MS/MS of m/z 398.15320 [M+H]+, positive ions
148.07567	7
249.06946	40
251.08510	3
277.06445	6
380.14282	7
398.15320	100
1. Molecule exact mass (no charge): 397.1460
2. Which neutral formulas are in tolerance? C21H23N3O3S (-0.2 ppm), C15H26Cl2FN5O2 (+2.9 ppm), C20H28ClNO3S (-4.8 ppm); 63 CHNOPSFCl formulas within 5 ppm
3. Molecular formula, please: C21H23N3O3S
4. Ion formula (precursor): C21H24N3O3S+
5. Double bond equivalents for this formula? 12
6. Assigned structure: COc1ccc(OC)c(Nc2nc(CC(=O)Nc3cccc(C)c3C)cs2)c1
7. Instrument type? Orbitrap ID-X
8. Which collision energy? NCE 20
